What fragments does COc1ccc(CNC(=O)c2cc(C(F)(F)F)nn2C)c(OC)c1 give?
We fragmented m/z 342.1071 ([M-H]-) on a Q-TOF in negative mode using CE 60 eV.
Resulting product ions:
s above 30% of base peak: m/z 79.031, 68.997 [CF3-]
m 5-30%: m/z 64.007
CCS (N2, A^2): 180.6
